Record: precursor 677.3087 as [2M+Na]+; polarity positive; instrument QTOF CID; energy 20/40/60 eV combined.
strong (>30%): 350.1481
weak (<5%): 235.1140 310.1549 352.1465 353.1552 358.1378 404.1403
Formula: C18H21N3O3
Precursor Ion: C36H42N6NaO6+
Groups: amide; lactam; aniline nitrogen; benzene ring; furan
Smiles: CC(CNc1ccccc1)NC(=O)c1coc2c1C(=O)NCCC2
